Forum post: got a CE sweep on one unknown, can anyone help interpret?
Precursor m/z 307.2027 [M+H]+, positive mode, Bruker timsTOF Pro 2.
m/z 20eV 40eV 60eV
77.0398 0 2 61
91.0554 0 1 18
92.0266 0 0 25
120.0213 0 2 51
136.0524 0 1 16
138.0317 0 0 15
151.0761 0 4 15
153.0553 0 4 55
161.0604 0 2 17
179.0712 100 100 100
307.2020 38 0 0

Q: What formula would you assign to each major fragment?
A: 179.0712 C10H11O3+, 161.0604 C10H9O2+, 153.0553 C8H9O3+, 151.0761 C9H11O2+, 136.0524 C8H8O2+, 120.0213 C7H4O2+, 92.0266 C6H4O+, 91.0554 C7H7+
Q: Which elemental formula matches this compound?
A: C17H26N2O3
Q: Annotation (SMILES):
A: COc1cc(CNCC2CCCN(C)C2)cc2c1OCCO2
